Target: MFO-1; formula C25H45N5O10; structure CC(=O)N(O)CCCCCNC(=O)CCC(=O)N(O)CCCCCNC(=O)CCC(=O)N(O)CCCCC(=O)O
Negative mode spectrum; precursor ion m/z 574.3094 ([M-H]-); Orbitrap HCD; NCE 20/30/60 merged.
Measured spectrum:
59.0137 468
98.0247 999
132.0667 117
163.0877 84
181.0981 717
199.1084 367
217.1188 490
241.1187 280
259.1289 272
332.1810 112
459.2440 74
574.3079 158
